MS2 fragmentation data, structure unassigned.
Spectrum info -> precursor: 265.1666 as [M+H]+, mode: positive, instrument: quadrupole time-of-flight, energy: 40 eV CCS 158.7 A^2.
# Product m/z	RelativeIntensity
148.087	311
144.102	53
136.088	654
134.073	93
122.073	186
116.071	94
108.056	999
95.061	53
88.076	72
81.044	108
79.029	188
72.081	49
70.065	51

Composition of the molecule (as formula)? C13H20N4O2. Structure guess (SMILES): CCOC(=O)CN1CCCN(c2cnccn2)CC1.
